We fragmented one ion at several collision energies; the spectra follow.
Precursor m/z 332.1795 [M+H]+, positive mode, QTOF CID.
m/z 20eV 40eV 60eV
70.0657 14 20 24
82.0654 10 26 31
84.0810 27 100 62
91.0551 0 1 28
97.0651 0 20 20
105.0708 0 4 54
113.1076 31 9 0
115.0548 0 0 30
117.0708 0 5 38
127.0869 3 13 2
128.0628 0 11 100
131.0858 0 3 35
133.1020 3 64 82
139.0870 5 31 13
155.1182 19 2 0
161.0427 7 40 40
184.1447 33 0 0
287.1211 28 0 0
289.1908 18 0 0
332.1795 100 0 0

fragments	287.1211 C16H19N2OS+; 184.1447 C9H18N3O+; 161.0427 C10H9S+; 155.1182 C8H15N2O+; 139.0870 C7H11N2O+; 127.0869 C6H11N2O+; 113.1076 C6H13N2+; 97.0651 C6H9O+
formula	C18H25N3OS
smiles	CCNC(=O)N1CCC(NCCc2csc3ccccc23)CC1
name	4-{[2-(1-benzothiophen-3-yl)ethyl]amino}-N-ethylpiperidine-1-carboxamide
